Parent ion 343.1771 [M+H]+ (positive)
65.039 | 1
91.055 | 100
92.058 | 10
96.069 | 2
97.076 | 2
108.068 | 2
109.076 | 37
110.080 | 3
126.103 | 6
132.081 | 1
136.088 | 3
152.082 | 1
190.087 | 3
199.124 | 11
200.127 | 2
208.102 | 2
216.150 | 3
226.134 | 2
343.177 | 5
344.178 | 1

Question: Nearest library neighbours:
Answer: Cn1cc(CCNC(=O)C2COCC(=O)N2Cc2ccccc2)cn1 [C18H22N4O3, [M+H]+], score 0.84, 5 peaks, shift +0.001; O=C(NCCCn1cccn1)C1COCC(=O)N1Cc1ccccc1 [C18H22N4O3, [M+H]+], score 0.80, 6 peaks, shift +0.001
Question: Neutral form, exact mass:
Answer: 342.1692
Question: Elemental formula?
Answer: C18H22N4O3
Question: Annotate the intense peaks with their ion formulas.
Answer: 199.124 C13H15N2+, 136.088 C7H10N3+, 126.103 C6H12N3+, 109.076 C6H9N2+, 91.055 C7H7+
Question: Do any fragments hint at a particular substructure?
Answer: 91.055 = benzyl/tropylium
Question: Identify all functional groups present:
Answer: amide; lactam; benzene ring; morpholine; imidazole
Question: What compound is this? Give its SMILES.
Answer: C(Cc1nccn1C)NC(=O)C1COCC(=O)N1Cc1ccccc1
Question: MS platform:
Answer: Bruker timsTOF Pro 2
Question: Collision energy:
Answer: 40 eV
Question: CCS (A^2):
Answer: 176.2
